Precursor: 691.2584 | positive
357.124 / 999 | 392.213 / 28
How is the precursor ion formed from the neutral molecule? [2M+Na]+
So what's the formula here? C17H22N2O3S
Main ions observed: 357.124 C17H22N2NaO3S+
Unsaturation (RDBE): 8
Which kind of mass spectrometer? Bruker timsTOF Pro 2
Collision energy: 20 eV
Collision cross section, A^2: 266.6
